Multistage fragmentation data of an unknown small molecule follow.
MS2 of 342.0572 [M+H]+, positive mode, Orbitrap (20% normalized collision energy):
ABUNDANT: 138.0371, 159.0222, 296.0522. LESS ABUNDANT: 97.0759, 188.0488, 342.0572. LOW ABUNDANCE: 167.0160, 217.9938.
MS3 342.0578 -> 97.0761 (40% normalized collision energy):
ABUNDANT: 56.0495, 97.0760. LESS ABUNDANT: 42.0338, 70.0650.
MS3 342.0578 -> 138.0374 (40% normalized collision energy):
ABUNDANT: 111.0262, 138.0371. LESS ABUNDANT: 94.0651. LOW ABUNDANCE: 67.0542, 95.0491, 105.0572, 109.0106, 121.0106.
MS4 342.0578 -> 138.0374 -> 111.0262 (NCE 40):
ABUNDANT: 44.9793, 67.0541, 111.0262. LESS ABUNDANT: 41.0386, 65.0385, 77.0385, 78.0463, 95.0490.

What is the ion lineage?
C13H16N3O4S2+ -(C8H7NO4S2)-> C5H9N2+
C13H16N3O4S2+ -(C6H8N2O4S)-> C7H8NS+ -(CHN)-> C6H7S+
{"formula": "C13H15N3O4S2", "smiles": "C1Cc2sccc2C(C(=O)O)N1S(=O)(=O)c1cnn(C)c1C"}
